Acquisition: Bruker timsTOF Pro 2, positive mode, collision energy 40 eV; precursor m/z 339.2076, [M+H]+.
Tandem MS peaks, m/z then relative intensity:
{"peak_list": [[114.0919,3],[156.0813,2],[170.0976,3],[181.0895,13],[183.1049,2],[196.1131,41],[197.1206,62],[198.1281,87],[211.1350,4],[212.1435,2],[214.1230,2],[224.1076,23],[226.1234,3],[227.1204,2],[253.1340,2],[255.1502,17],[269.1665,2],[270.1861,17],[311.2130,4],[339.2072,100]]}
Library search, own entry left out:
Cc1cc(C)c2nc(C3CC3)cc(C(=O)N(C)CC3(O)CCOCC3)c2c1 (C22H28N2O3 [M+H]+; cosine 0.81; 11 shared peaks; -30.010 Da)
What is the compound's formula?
C21H26N2O2
Annotated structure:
Cc1cc(C)c2nc(C3CC3)cc(C(=O)N(C)CC3CCCO3)c2c1
